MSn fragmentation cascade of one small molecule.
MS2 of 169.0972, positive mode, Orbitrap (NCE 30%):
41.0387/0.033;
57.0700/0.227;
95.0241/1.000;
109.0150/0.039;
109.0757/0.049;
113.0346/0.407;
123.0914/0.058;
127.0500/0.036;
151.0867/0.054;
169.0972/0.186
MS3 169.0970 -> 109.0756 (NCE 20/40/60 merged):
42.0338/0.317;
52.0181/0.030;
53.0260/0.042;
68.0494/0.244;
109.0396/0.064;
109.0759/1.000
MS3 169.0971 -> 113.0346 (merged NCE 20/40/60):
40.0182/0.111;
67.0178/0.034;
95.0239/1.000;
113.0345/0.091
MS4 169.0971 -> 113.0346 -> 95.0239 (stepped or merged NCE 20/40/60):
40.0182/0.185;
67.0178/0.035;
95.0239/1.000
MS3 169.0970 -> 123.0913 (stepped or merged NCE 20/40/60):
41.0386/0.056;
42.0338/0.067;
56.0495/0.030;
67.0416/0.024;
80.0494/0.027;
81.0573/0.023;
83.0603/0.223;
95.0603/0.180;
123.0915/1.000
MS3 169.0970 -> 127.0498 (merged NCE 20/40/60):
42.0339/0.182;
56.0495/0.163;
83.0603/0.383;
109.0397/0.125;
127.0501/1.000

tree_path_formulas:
C8H13N2O2+ -(C2H4O2)-> C6H9N2+
C8H13N2O2+ -(C4H8)-> C4H5N2O2+ -(H2O)-> C4H3N2O+
C8H13N2O2+ -(CH2O2)-> C7H11N2+
C8H13N2O2+ -(C3H6)-> C5H7N2O2+
Adduct	[M+H]+
Formula	C8H12N2O2
Smiles	CCC(C)n1ccc(C(=O)O)n1
